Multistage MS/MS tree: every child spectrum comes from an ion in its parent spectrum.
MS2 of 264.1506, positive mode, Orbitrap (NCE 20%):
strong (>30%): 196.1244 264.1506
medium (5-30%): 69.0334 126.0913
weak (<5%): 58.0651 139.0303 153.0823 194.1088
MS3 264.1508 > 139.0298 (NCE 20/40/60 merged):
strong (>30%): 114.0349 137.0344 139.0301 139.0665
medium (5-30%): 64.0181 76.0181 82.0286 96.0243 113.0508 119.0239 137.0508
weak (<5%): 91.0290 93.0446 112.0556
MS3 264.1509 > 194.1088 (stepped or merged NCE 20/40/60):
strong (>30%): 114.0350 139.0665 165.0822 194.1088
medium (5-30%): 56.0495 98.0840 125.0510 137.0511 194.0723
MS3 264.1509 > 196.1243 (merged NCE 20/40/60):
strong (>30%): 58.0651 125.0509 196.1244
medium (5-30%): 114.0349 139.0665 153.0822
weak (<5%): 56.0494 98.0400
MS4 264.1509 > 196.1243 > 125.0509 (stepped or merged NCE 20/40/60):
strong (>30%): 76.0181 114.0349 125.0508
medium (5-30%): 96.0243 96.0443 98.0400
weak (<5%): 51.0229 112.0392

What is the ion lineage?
C14H19FN3O+ -(C4H6O)-> C10H13FN3+
C14H19FN3O+ -(C4H4O)-> C10H15FN3+ -(C4H9N)-> C6H6FN2+
What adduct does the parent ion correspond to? [M+H]+
Elemental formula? C14H18FN3O
Assigned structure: O=C(C1CC1)N1CCCN(c2cccc(F)n2)CC1
What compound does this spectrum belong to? 1-cyclopropanecarbonyl-4-(6-fluoropyridin-2-yl)-1,4-diazepane
